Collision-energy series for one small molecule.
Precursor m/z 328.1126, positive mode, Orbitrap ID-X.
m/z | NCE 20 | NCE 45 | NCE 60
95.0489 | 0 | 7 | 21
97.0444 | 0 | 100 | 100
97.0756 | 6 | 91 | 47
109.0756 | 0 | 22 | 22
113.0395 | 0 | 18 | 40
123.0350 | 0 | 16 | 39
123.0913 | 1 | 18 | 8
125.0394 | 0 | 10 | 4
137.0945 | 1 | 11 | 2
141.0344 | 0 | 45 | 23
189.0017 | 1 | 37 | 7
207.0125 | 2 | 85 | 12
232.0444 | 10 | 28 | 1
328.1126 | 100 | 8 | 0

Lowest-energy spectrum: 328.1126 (C14H19FN3O3S+) on top. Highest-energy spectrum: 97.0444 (C6H6F+) on top.
{"adduct": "[M+H]+", "formula": "C14H18FN3O3S", "smiles": "c1c(C)nn(CCNS(=O)(=O)c2cc(F)ccc2OC)c1C"}
